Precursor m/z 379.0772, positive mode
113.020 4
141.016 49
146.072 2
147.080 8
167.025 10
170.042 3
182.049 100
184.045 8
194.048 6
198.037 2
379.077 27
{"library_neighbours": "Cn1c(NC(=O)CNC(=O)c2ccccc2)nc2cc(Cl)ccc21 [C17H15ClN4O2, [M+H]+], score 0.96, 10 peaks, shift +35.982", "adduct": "[M+H]+", "candidate_formulas": "C17H13ClF2N4O2 (+1.1 ppm), C13H6F4N10 (-3.6 ppm), C18H16F2N2OS2 (+7.2 ppm); 174 CHNOPSFCl formulas within 10 ppm", "formula": "C17H13ClF2N4O2", "fragments": "194.048 C9H9ClN3+, 141.016 C7H3F2O+, 113.020 C6H3F2+", "smiles": "Cn1c(NC(=O)CNC(=O)c2ccc(F)cc2F)nc2cc(Cl)ccc21", "instrument": "Bruker timsTOF Pro 2", "collision_energy": "stepped 20/40/60 eV", "ccs": "186.4"}
